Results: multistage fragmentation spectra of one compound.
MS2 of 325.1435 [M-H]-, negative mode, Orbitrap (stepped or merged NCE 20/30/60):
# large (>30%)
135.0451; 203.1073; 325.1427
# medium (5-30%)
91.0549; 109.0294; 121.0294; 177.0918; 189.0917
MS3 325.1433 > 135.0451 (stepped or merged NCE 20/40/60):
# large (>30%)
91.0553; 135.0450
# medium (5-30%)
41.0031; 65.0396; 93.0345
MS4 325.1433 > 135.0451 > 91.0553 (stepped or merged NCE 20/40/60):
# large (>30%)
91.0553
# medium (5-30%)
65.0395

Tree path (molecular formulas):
C20H21O4- -(C12H14O2)-> C8H7O2- -(CO2)-> C7H7-
1. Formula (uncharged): C20H22O4
2. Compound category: Isoflavonoids / Isoflavans
3. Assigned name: Preglabridin
4. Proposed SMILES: CC(C)=CCc1c(O)ccc2c1OCC(c1ccc(O)cc1O)C2
